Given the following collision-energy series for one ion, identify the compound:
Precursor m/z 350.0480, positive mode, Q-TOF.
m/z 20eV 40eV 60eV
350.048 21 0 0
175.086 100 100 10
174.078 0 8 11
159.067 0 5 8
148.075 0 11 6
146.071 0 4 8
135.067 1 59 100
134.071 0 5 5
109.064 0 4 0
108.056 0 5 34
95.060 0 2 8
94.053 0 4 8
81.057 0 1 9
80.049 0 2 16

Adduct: [M+H]+
Fragments: 174.078 C8H8N5+
Formula: C14H12ClN5O2S
Smiles: n1ccc(NS(=O)(=O)c2cccc(Cl)c2)n1-c1ccc(C)nn1
